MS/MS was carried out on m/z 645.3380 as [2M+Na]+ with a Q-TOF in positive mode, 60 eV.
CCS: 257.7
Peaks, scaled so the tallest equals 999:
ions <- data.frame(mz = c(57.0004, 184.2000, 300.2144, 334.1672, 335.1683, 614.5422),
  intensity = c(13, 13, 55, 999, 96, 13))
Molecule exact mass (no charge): 311.1746
State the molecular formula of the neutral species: C17H21N5O
